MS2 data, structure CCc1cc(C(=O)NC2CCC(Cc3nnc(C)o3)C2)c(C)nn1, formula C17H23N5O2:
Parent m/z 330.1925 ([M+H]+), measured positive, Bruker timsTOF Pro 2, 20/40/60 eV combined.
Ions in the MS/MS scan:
**above 30% of base peak** 330.194
**5-30%** 77.039; 91.055; 108.069; 121.076; 123.092; 149.071; 151.085; 166.098; 273.171
**below 5%** 93.045; 99.056; 165.102; 289.167
